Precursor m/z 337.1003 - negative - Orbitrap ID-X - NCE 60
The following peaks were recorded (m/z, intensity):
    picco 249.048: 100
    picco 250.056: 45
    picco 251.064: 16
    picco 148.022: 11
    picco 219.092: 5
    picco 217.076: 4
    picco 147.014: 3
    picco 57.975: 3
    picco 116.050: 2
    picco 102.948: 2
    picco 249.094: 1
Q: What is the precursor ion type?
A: [M-H]-
Q: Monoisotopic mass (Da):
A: 338.1089
Q: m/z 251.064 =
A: C15H11N2S-
Q: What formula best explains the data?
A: C19H18N2O2S
Q: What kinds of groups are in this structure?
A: carboxylic acid, thioether, benzene ring, imidazole
Q: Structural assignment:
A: CCC(Sc1nc(-c2ccccc2)c(-c2ccccc2)[nH]1)C(=O)O
Q: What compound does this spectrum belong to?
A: 2-[(4,5-diphenyl-1H-imidazol-2-yl)sulfanyl]butanoic acid
